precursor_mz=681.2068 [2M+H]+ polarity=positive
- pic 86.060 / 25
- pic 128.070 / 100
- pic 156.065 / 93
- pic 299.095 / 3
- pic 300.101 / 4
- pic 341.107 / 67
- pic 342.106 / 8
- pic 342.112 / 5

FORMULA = C16H18ClFN2O3
FRAGMENTS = 156.065 C7H10NO3+, 128.070 C6H10NO2+, 86.060 C4H8NO+
SMILES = CC(=O)N1CC(O)CC1C(=O)N1CCc2c(Cl)cc(F)cc2C1
INSTRUMENT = Bruker timsTOF Pro 2
COLLISION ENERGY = stepped 20/40/60 eV
CCS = 229.1
